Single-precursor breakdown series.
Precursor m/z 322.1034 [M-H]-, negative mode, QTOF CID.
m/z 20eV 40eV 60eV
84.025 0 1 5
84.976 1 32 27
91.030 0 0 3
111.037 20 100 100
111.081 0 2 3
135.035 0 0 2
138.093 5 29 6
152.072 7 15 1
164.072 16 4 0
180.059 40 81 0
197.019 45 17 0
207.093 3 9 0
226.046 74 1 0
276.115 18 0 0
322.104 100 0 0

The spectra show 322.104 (C15H17FN3O2S-) as the strongest signal at low energy, with 111.037 (C5H4FN2-) taking its place at high energy.
Composition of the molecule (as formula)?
C15H18FN3O2S
Inferred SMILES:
C(=O)(C1CCCC1)N1CSCC1C(=O)Nc1ccc(F)cn1
Which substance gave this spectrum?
3-cyclopentanecarbonyl-N-(5-fluoropyridin-2-yl)-1,3-thiazolidine-4-carboxamide
